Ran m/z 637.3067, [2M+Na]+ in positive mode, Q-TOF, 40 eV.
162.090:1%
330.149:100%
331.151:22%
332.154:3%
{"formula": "C17H22FNO3", "precursor_ion": "C34H44F2N2NaO6+", "smiles": "O=C(C(C)c1ccccc1F)N1CCCCC1CCC(=O)O", "name": "3-{1-[2-(2-fluorophenyl)propanoyl]piperidin-2-yl}propanoic acid"}
